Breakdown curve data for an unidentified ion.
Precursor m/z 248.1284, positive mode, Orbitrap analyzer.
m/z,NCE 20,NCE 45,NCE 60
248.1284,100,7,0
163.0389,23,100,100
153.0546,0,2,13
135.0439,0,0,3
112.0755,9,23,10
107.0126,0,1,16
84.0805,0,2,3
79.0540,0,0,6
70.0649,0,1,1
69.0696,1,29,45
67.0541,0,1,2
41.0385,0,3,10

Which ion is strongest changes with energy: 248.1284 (C14H18NO3+) at the low end, 163.0389 (C9H7O3+) at the high end.
1. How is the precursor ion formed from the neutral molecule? [M+H]+
2. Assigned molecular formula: C14H17NO3
3. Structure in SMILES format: c12cc(C(=O)N3CCCCC3)ccc1OCCO2
